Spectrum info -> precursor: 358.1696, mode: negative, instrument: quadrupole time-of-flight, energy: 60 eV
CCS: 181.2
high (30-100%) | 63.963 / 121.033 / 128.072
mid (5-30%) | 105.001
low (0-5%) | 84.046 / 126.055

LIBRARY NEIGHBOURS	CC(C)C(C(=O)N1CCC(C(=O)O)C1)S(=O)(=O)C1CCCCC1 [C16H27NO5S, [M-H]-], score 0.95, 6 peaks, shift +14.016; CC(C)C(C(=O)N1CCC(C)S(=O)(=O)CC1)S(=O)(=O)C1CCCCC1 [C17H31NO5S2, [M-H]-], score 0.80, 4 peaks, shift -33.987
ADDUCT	[M-H]-
FORMULA	C17H29NO5S
FRAGMENTS	128.072 C6H10NO2-, 126.055 C6H8NO2-, 121.033 C4H9O2S-, 105.001 C3H5O2S-, 63.963 O2S-
RDBE	4
GROUPS	carboxylic acid, amide, sulfone, pyrrolidine
SMILES	CC(C)C(C(=O)N1CCC(C)(C(=O)O)C1)S(=O)(=O)C1CCCCC1
